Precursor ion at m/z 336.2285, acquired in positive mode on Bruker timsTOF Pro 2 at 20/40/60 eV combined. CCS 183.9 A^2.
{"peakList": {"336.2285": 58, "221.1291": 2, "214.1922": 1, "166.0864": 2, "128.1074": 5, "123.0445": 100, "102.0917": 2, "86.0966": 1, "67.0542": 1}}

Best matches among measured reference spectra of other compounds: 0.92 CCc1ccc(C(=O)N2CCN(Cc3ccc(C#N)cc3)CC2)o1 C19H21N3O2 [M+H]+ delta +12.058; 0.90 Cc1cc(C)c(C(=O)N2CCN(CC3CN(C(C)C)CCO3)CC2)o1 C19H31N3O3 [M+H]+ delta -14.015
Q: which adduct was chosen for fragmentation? [M+H]+
Neutral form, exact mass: 335.2209
What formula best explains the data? C18H29N3O3
Give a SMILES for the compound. CCN1CCOC(CN2CCN(C(=O)c3c(C)coc3C)CC2)C1
Title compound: 2-{[4-(2,4-dimethylfuran-3-carbonyl)piperazin-1-yl]methyl}-4-ethylmorpholine
